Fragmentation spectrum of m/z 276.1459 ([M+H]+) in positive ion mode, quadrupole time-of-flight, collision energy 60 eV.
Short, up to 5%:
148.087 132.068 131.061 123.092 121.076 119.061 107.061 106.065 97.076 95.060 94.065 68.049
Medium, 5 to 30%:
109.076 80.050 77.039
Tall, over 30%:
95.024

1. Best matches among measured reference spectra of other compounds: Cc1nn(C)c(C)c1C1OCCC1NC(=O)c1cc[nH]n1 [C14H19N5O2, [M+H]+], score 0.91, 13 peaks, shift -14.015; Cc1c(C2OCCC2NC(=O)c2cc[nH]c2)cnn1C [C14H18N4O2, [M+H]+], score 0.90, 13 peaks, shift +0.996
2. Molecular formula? C13H17N5O2
3. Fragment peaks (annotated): 132.068 C8H8N2+, 131.061 C8H7N2+, 119.061 C7H7N2+, 109.076 C6H9N2+, 97.076 C5H9N2+, 95.024 C4H3N2O+, 94.065 C6H8N+, 80.050 C5H6N+
4. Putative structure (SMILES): Cc1nn(C)cc1C1OCCC1NC(=O)c1cc[nH]n1
5. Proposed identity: N-[(2R,3S)-2-(1,3-dimethyl-1H-pyrazol-4-yl)oxolan-3-yl]-1H-pyrazole-3-carboxamide
